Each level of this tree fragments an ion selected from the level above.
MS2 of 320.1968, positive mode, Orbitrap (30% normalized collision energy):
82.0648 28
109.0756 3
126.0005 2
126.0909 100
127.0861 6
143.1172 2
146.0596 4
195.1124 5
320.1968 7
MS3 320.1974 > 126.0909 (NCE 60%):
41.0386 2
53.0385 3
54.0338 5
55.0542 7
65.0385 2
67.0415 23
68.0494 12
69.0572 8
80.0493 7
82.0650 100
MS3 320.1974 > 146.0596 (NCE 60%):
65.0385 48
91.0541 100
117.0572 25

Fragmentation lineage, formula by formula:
C17H26N3O3+ -(C10H14N2O2)-> C7H12NO+
C17H26N3O3+ -(C8H18N2O2)-> C9H8NO+
What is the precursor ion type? [M+H]+
Best-fit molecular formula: C17H25N3O3
What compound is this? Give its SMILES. COC(C)C(=O)Nc1cccc(NC(=O)CCC2CCNC2)c1
